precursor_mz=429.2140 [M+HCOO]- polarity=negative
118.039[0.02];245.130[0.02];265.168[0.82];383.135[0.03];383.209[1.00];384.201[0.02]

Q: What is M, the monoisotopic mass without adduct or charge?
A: 384.2161
Q: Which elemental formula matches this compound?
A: C21H28N4O3
Q: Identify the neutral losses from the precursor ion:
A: CH2O2 (formic acid from the adduct) to 383.209
Q: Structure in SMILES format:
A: CCc1nn(C)c(OC)c1CNC(=O)C1CCCN1C(=O)Cc1ccccc1
Q: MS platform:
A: Bruker timsTOF Pro 2
Q: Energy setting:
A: 20 eV
Q: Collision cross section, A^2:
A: 202.5
